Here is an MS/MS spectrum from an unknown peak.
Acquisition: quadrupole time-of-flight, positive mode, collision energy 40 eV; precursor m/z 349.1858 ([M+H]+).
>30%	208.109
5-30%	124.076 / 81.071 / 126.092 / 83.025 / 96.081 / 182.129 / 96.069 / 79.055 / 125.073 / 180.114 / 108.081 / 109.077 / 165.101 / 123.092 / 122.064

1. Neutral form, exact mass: 348.1773
2. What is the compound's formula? C15H23F3N4O2
3. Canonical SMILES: Cc1noc(CC2CCCN(C(=O)NC(C(C)C)C(F)(F)F)C2)n1
